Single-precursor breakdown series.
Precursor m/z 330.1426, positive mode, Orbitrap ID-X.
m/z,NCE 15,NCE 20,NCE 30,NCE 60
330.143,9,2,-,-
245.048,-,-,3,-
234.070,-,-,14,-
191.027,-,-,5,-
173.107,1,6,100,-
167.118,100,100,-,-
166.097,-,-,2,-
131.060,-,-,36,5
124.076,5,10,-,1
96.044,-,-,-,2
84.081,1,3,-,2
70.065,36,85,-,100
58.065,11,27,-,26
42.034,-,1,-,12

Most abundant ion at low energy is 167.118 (C9H15N2O+); at high energy it is 70.065 (C4H8N+).
Question: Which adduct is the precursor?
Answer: [M+H]+
Question: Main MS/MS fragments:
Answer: 173.107 C11H13N2+, 167.118 C9H15N2O+, 131.060 C8H7N2+, 70.065 C4H8N+, 58.065 C3H8N+, 42.034 C2H4N+
Question: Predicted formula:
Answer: C15H18F3N3O2
Question: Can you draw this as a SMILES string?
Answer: CN1CC(CN2CC(Oc3ccnc(C(F)(F)F)c3)C2)CC1=O
